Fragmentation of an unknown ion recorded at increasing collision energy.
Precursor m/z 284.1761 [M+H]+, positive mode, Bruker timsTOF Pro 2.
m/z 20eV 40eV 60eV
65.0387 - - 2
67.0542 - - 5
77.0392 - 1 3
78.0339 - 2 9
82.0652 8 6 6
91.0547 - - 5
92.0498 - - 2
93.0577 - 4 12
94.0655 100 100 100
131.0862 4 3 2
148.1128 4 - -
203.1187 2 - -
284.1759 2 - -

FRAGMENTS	94.0655 C6H8N+, 93.0577 C6H7N+
FORMULA	C17H21N3O
NAME	3-[(1-methyl-1H-pyrrol-3-yl)methyl]-1-(2-methyl-2,3-dihydro-1H-inden-2-yl)urea
SMILES	Cn1ccc(CNC(=O)NC2(C)Cc3ccccc3C2)c1
